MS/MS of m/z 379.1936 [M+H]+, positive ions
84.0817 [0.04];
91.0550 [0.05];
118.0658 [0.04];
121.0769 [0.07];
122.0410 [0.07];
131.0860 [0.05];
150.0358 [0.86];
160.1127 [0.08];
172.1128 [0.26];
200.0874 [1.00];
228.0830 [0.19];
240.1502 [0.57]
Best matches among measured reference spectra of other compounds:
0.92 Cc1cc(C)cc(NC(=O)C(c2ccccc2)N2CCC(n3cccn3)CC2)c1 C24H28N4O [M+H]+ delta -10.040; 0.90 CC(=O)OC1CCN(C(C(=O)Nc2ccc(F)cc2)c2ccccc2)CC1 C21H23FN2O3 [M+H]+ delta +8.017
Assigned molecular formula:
C22H23FN4O
Parent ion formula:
C22H24FN4O+
Fragment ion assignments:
228.0830 C14H11FNO+; 200.0874 C13H11FN+; 150.0358 C8H5FNO+; 131.0860 C10H11+; 122.0410 C7H5FN+
Anything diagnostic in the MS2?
84.0817 = tetrahydropyridinium (piperidine type)
Proposed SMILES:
O=C(Nc1ccc(F)cc1)C(c1ccccc1)N1CCC(n2cccn2)CC1
Which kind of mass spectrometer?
Bruker timsTOF Pro 2
Energy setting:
40 eV
Collision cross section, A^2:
192.9
